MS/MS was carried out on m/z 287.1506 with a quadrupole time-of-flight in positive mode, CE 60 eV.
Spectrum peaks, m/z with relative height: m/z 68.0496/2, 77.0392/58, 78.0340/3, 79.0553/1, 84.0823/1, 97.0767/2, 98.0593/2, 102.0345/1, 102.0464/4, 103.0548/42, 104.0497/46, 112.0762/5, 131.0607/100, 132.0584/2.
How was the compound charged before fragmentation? [M+H]+. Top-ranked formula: C15H18N4O2. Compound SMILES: C12CNCC1OCCN2C(=O)Cn1ncc2ccccc21.
